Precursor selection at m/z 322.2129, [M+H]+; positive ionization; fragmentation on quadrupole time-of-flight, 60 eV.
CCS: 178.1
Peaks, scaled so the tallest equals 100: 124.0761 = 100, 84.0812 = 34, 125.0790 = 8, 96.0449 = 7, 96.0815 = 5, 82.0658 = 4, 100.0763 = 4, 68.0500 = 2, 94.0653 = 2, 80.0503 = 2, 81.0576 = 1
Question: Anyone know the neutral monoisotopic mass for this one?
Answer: 321.2052
Question: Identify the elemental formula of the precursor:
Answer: C17H28N3O3+
Question: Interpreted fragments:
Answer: 124.0761 C7H10NO+, 96.0449 C5H6NO+, 84.0812 C5H10N+
Question: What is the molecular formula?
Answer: C17H27N3O3
Question: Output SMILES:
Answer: CCc1nc(C)c(CN2CCCCC2C(=O)N2CCOCC2)o1
